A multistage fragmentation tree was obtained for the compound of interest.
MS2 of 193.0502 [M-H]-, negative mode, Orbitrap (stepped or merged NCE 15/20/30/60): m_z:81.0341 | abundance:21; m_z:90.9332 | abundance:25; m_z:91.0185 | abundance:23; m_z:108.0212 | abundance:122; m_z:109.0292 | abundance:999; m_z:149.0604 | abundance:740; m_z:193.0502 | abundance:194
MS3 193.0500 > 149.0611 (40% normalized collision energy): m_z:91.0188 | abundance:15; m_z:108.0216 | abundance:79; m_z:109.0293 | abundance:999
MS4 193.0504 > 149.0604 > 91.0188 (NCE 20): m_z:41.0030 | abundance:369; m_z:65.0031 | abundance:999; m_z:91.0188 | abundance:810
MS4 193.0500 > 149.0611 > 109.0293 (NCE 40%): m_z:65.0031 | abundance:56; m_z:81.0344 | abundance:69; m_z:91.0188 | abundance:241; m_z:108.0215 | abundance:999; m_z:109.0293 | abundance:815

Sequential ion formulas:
C10H9O4- -(CO2)-> C9H9O2- -(C3H6O)-> C6H3O-
C10H9O4- -(CO2)-> C9H9O2- -(C3H4)-> C6H5O2-
Which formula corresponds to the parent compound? C10H10O4. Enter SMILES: O1CC(C)(C(=O)O)Oc2ccccc21.
